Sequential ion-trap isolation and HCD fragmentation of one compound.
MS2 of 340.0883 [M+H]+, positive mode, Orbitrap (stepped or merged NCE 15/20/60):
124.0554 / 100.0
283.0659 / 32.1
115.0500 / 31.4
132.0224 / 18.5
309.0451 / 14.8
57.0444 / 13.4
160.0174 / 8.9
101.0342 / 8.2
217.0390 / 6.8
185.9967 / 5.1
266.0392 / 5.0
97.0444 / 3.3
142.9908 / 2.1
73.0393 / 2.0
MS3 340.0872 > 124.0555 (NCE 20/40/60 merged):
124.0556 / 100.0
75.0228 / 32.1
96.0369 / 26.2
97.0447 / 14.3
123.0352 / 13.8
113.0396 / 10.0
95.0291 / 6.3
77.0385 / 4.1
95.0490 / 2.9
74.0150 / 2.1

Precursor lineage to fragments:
C13H15FN5O3S+ -(C6H8N4O3S)-> C7H7FN+
Molecular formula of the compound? C13H14FN5O3S
Which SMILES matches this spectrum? C(Sc1nnc(CNc2ccc(F)cc2)o1)C(=O)NC(=O)NC
